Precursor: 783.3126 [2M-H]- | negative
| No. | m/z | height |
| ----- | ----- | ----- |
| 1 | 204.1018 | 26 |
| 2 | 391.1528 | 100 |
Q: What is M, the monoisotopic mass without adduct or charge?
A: 392.1597
Q: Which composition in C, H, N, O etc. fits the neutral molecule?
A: C20H20N6O3
Q: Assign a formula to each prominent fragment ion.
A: 391.1528 C20H19N6O3-; 204.1018 C12H14NO2-
Q: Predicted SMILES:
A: O=C(O)c1ccccc1C1CCN(C(=O)Nc2cccnc2-n2cncn2)CC1
Q: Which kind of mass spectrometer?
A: Bruker timsTOF Pro 2
Q: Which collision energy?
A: 20 eV
Q: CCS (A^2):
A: 271.9
